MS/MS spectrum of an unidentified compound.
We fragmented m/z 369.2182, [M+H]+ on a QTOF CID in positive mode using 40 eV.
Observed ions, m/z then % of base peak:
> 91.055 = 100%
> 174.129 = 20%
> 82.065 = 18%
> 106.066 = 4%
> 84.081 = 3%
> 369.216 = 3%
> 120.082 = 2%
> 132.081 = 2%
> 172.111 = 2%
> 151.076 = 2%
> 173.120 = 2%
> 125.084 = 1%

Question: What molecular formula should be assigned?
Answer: C22H28N2O3
Question: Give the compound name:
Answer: N-(1-benzylpiperidin-4-yl)-2-(4-ethoxyphenoxy)acetamide
Question: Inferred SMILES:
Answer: CCOc1ccc(OCC(=O)NC2CCN(Cc3ccccc3)CC2)cc1
